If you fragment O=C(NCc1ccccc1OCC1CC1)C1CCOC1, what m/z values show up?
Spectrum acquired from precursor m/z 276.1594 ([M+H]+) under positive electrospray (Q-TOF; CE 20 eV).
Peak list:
107.050 / 1000, 161.097 / 745, 116.071 / 571, 222.113 / 449, 119.049 / 244, 128.071 / 236, 133.065 / 191, 170.118 / 181, 99.044 / 170, 276.159 / 142, 91.055 / 39, 114.056 / 27, 234.113 / 22
